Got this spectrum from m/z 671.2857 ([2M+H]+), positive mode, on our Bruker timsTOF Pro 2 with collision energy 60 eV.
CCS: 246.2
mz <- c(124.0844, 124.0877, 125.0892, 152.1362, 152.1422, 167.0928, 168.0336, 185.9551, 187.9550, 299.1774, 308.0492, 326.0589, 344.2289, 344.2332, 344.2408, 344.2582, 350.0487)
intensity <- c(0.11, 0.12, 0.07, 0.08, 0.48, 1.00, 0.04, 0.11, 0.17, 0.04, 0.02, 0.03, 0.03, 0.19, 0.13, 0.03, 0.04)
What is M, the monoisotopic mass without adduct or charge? 335.1382. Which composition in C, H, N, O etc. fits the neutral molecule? C18H17N5O2. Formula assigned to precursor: C36H35N10O4+. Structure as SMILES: CNC(=O)c1ccc(NC(=O)c2cccc(-n3ccnn3)c2)c(C)c1. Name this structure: N,3-dimethyl-4-[3-(1H-1,2,3-triazol-1-yl)benzamido]benzamide.
